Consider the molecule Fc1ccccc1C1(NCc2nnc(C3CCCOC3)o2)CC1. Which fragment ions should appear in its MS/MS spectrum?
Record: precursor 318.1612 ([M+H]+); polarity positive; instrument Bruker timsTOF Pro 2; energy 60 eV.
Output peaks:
```
83.0300   4
89.0391   3 [C7H5+]
103.0547   3 [C8H7+]
109.0453   63 [C7H6F+]
115.0548   100 [C9H7+]
122.0408   2 [C7H5FN+]
127.0549   4
133.0453   52 [C9H6F+]
135.0610   43 [C9H8F+]
146.0532   5 [C10H7F+]
155.0821   3 [C7H11N2O2+]
```
